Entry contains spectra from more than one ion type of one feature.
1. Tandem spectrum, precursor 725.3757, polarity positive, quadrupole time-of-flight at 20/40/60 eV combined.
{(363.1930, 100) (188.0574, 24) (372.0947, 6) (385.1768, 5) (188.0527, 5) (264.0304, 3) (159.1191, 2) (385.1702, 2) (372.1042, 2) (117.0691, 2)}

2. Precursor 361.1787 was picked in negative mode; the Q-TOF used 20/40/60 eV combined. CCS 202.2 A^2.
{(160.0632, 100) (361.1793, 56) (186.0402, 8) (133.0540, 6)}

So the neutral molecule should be 362.1842 from 725.3757 as [2M+H]+, 362.1860 from 361.1787 as [M-H]-.
1. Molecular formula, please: C20H22N6O
2. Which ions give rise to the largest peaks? from the [2M+H]+ precursor, 363.1930 C20H23N6O+; 188.0574 C8H6N5O+
3. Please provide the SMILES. O=C(NCC1CCc2ccccc2CC1)Nc1cnn(-c2ncccn2)c1
